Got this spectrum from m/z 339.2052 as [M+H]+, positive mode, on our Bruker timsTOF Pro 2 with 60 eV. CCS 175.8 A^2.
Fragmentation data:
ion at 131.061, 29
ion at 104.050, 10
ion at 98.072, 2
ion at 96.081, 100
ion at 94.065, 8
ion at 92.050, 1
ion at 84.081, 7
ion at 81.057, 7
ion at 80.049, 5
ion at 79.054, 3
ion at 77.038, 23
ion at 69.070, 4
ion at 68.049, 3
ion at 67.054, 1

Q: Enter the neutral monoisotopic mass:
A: 338.1967
Q: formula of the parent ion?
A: C17H23N8+
Q: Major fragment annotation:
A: 131.061 C8H7N2+; 96.081 C6H10N+; 94.065 C6H8N+; 84.081 C5H10N+; 81.057 C5H7N+; 80.049 C5H6N+; 77.038 C6H5+; 69.070 C5H9+
Q: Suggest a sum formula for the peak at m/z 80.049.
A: C5H6N+
Q: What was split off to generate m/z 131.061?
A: C9H16N6
Q: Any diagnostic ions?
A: 77.038 = phenyl
Q: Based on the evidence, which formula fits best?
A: C17H22N8
Q: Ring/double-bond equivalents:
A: 11
Q: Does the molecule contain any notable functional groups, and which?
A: tertiary amine; benzene ring; pyrrolidine
Q: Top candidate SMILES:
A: Cc1nc(C)n(CC2CCCN2Cc2nnnn2-c2ccccc2)n1
